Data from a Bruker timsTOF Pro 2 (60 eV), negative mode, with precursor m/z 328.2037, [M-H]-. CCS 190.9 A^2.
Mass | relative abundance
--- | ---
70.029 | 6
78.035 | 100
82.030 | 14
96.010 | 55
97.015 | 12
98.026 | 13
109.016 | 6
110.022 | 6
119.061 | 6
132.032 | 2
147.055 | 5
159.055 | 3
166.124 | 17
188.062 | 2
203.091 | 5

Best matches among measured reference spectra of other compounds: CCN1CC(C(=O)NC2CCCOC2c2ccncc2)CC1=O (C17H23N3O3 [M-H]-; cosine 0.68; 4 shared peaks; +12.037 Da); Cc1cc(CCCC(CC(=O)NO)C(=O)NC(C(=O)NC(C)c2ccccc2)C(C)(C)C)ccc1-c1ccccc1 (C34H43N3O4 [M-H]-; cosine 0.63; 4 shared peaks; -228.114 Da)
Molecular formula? C19H27N3O2
Fragmentation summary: 166.124 C10H16NO-, 119.061 C7H7N2-, 110.022 C5H4NO2-, 109.016 C5H3NO2-, 96.010 C4H2NO2-, 82.030 C4H4NO-, 78.035 C5H4N-, 70.029 C3H4NO-
Tentative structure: CC1CCC(N2CC(C(=O)NC(C)c3ccncc3)CC2=O)CC1
Putative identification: 1-(4-methylcyclohexyl)-5-oxo-N-[1-(pyridin-4-yl)ethyl]pyrrolidine-3-carboxamide
